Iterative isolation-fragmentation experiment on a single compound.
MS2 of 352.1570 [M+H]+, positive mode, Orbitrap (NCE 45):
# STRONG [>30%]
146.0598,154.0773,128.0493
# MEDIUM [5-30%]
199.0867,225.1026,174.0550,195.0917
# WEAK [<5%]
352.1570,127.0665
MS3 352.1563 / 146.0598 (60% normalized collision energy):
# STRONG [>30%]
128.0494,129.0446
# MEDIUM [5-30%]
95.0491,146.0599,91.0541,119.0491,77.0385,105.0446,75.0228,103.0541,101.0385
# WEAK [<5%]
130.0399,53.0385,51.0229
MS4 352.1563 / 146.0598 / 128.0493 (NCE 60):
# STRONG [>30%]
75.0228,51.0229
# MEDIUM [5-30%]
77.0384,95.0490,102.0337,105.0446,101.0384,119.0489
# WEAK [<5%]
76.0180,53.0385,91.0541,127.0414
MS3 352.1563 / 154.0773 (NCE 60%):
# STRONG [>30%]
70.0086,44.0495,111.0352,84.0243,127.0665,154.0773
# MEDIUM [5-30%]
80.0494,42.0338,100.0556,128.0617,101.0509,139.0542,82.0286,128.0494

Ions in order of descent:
C19H19FN5O+, minus C12H10N2O gives C7H9FN3+
1. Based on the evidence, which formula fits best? C19H18FN5O
2. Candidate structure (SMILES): Cc1ncnc(N2CCN(C(=O)c3nccc4ccccc34)CC2)c1F
3. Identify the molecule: 1-[4-(5-fluoro-6-methylpyrimidin-4-yl)piperazine-1-carbonyl]isoquinoline
